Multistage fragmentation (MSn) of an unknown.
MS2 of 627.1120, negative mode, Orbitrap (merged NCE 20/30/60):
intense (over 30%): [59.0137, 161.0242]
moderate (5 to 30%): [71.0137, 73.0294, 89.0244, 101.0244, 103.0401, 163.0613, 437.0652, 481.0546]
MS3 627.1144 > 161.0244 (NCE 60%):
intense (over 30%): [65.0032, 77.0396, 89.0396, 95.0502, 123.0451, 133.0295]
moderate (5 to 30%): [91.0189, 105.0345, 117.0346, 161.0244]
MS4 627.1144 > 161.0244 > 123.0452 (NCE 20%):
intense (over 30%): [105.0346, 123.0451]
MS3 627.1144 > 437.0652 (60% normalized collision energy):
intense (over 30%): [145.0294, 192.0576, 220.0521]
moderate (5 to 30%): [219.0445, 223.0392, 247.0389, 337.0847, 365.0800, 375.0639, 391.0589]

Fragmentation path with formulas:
C33H23O13- -(C24H18O10)-> C9H5O3-
C33H23O13- -(C7H10O6)-> C26H13O7-
{"adduct": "[M-H]-", "formula": "C33H24O13", "class": "Coumarin glycosides", "smiles": "c1cc(=O)oc2c(-c3c(O)ccc4cc(Oc5ccc6ccc(=O)oc6c5)c(=O)oc34)c(OC3OC(C)C(O)C(O)C3O)ccc12", "name": "Edgeworoside A"}
